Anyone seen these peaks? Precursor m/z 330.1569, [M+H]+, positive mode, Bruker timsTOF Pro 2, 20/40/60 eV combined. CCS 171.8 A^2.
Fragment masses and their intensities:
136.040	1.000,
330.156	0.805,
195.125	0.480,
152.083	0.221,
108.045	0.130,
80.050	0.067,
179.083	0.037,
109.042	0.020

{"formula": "C16H19N5O3", "smiles": "c1cc(OC)nc(N2CCN(C(=O)c3ccc(C)[nH]c3=O)CC2)n1"}
